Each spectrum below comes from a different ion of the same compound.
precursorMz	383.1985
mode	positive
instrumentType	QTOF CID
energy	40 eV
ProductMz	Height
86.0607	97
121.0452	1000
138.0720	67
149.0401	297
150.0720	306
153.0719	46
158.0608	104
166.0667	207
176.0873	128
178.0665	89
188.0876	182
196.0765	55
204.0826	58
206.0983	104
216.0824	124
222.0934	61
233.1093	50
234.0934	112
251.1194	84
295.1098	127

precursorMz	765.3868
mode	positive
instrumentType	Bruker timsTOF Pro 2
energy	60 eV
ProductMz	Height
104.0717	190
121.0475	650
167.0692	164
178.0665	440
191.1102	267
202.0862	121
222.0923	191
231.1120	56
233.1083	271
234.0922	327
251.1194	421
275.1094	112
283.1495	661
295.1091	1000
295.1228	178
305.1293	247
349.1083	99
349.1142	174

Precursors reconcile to 382.1912 from 383.1985 as [M+H]+, 382.1898 from 765.3868 as [2M+H]+.
Neutral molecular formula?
C19H27FN2O5
Assign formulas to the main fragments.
from the [M+H]+ precursor, 188.0876 C12H11FN+, 166.0667 C9H9FNO+, 150.0720 C9H9FN+, 149.0401 C9H6FO+, 121.0452 C8H6F+
2D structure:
COC(C)(C(=O)NCC1(O)CN(C(=O)OC(C)(C)C)C1)c1ccccc1F
